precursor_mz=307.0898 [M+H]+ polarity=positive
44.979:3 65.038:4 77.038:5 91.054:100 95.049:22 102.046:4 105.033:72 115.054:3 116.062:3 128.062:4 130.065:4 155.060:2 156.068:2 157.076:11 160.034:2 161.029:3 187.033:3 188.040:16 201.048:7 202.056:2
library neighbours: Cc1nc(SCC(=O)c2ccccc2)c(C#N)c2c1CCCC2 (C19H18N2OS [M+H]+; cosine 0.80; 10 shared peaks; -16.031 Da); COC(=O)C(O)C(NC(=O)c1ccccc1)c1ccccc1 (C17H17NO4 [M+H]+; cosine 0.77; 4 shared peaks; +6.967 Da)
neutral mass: 306.0827
formula: C18H14N2OS
precursor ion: C18H15N2OS+
fragments: 201.048 C11H9N2S+; 188.040 C10H8N2S+; 157.076 C10H9N2+; 105.033 C7H5O+; 102.046 C8H6+; 91.054 C7H7+; 77.038 C6H5+
diagnostic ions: 105.033 = benzoyl; 77.038 = phenyl
smiles: O=C(CSc1ccc(-c2ccccc2)nn1)c1ccccc1
instrument: Orbitrap ID-X
collision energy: NCE 60%
